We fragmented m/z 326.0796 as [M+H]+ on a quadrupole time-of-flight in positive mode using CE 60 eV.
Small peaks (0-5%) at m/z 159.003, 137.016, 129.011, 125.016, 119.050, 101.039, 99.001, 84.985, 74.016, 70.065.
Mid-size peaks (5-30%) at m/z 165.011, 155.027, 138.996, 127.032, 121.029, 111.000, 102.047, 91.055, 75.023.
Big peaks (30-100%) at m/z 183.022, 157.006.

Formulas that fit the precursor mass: C15H16ClNO5 (+1.9 ppm), C19H13F2NS (-4.2 ppm), C12H13FN5O3P (-5.2 ppm), C9H14F2N5O4P (-8.7 ppm); 74 CHNOPSFCl formulas within 10 ppm. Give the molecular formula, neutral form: C15H16ClNO5. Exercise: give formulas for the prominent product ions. 183.022 C9H8ClO2+, 165.011 C9H6ClO+, 157.006 C7H6ClO2+, 111.000 C6H4Cl+, 91.055 C7H7+. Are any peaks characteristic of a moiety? 91.055 = benzyl/tropylium. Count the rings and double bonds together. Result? 8. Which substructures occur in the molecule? carboxylic acid; amide; benzene ring; aryl chloride. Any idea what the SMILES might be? N(CC(=O)O)(C(=O)Cc1cc(Cl)c2c(c1)OCCO2)C1CC1.
